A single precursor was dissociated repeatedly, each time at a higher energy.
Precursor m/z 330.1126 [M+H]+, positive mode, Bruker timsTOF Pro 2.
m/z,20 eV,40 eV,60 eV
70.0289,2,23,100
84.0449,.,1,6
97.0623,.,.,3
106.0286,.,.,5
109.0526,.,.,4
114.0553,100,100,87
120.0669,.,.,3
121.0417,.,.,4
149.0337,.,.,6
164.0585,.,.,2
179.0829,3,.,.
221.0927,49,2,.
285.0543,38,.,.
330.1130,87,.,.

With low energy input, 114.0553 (C5H8NO2+) is the prominent product ion; with high energy input, 70.0289 (C3H4NO+) is.
Peak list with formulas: 285.0543 C11H13N2O5S+, 221.0927 C11H13N2O3+, 114.0553 C5H8NO2+, 70.0289 C3H4NO+. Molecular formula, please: C13H19N3O5S. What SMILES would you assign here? CN(C)S(=O)(=O)Nc1cccc(OC(=O)N2CCOCC2)c1.
